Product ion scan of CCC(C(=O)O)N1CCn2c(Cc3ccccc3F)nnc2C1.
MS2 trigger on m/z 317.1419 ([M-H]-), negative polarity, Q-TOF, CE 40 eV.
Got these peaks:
strong (>30%): 169.0646 189.0712
medium (5-30%): 141.0453 [C9H5N2-] 155.0489 225.1149 [C13H13N4-] 227.1302 [C13H15N4-] 253.1462 [C15H17N4-]
weak (<5%): 130.0528 156.0563 [C9H6N3-] 182.0725 [C11H8N3-] 245.1209 [C13H14FN4-] 247.1372 [C13H16FN4-]
CCS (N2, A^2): 177.4
